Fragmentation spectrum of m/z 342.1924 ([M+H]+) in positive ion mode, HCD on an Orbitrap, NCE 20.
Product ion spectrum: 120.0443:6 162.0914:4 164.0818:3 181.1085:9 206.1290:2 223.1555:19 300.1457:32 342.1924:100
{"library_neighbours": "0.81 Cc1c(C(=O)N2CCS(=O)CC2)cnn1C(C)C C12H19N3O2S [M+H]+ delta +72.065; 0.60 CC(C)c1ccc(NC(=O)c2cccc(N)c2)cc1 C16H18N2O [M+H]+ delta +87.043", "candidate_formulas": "C18H23N5O2 (-0.2 ppm), C15H27ClF3N3 (+1.7 ppm), C15H24FN5O3 (-3.5 ppm), C17H27NO6 (+3.8 ppm); 16 CHNOPSFCl formulas within 5 ppm", "formula": "C18H23N5O2", "fragments": "300.1457 C15H18N5O2+; 223.1555 C11H19N4O+; 181.1085 C8H13N4O+", "neutral_losses": "C3H6 (propene) to 300.1457", "smiles": "CCCOc1nccnc1N1CCC(NC(=O)Cc2cccnc2)C1", "name": "N-[1-(3-PROPOXYPYRAZIN-2-YL)PYRROLIDIN-3-YL]-2-(PYRIDIN-3-YL)ACETAMIDE"}
